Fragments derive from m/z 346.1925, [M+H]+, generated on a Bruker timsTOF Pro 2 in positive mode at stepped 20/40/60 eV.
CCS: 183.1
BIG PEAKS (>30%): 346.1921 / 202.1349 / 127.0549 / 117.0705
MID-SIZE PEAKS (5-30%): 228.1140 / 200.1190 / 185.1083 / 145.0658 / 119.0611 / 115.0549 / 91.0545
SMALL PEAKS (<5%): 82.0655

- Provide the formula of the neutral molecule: C22H23N3O
- Proposed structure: O=C(C1CC1c1ccccc1)N1CCC(c2nc3ccccc3[nH]2)CC1
